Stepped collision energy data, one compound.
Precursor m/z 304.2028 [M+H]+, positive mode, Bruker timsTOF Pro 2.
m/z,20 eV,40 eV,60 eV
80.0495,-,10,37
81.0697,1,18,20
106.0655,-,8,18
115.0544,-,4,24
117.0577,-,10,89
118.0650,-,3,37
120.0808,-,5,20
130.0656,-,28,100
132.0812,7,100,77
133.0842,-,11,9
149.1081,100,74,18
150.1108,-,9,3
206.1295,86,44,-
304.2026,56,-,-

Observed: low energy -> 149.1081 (C9H13N2+) base peak; high energy -> 130.0656 (C9H8N+) base peak.
- Assign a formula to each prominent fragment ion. 206.1295 C11H16N3O+, 149.1081 C9H13N2+, 132.0812 C9H10N+, 130.0656 C9H8N+, 120.0808 C8H10N+, 117.0577 C8H7N+, 115.0544 C9H7+, 106.0655 C7H8N+
- Suggest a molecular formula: C17H25N3O2
- Compound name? 4-methyl-N-{2-oxo-2-[2-(pyridin-3-yl)pyrrolidin-1-yl]ethyl}pentanamide
- Annotation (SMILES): CC(C)CCC(=O)NCC(=O)N1CCCC1c1cccnc1
